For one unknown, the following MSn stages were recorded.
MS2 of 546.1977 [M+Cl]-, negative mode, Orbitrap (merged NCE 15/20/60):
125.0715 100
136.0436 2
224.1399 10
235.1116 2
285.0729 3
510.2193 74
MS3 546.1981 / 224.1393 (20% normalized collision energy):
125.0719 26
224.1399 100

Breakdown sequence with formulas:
C23H37ClN5O4S2-, minus C12H19ClN2O2S2 gives C11H18N3O2-
What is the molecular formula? C23H37N5O4S2. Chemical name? Litronesib. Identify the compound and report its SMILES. CCNCCS(=O)(=O)NCC1(c2ccccc2)SC(NC(=O)C(C)(C)C)=NN1C(=O)C(C)(C)C.
